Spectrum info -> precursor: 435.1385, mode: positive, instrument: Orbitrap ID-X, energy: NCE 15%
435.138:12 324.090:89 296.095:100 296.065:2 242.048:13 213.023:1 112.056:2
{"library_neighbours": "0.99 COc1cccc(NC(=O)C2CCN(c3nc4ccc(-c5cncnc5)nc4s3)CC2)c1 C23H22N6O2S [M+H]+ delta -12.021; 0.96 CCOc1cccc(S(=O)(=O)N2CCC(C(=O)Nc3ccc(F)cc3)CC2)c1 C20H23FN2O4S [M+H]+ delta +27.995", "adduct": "[M+H]+", "formula": "C21H23FN2O5S", "precursor_ion": "C21H24FN2O5S+", "rdbe": "11", "smiles": "CCOC(=O)c1cccc(S(=O)(=O)N2CCC(C(=O)Nc3ccc(F)cc3)CC2)c1"}
